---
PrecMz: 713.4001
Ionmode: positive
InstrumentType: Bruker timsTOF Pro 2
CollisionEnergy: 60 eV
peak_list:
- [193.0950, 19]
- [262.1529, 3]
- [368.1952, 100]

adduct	[2M+Na]+
formula	C19H27N3O3
fragments	368.1952 C19H27N3NaO3+; 193.0950 C8H14N2NaO2+
smiles	CC(=O)NC1CCCN(C(=O)C2(N(C)C)COc3ccccc3C2)C1
name	N-{1-[3-(dimethylamino)-3,4-dihydro-2H-1-benzopyran-3-carbonyl]piperidin-3-yl}acetamide
